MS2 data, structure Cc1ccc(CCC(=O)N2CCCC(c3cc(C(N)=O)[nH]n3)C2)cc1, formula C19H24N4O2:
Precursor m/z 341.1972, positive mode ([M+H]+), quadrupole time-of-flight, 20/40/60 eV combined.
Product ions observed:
105.0703 0.30 (C8H9+) | 119.0857 0.10 (C9H11+) | 149.0714 0.05 (C8H9N2O+) | 176.0819 0.06 (C9H10N3O+) | 178.0981 1.00 (C9H12N3O+) | 195.1248 0.24 (C9H15N4O+) | 324.1715 0.45 (C19H22N3O2+) | 341.1981 0.55 (C19H25N4O2+)
Collision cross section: 173.5
